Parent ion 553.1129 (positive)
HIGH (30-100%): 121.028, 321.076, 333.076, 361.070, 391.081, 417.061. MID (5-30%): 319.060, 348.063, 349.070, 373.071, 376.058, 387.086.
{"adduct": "[M+H]+", "neutral_mass": "552.1056", "formula": "C31H20O10", "fragments": "417.061 C23H13O8+, 387.086 C23H15O6+", "groups": "phenol, methoxy, benzene ring", "smiles": "COc1cc(O)c2c(=O)c(-c3c(O)cc(O)c4c(=O)cc(-c5ccc(O)cc5)oc34)c(-c3ccc(O)cc3)oc2c1", "instrument": "Orbitrap ID-X", "collision_energy": "NCE 60%"}
